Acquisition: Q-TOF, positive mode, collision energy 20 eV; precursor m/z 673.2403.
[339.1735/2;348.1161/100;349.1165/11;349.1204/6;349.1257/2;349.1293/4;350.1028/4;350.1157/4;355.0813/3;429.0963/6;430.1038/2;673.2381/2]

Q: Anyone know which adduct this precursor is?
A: [2M+Na]+
Q: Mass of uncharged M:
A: 325.1249
Q: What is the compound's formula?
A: C18H19N3OS
Q: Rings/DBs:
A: 11
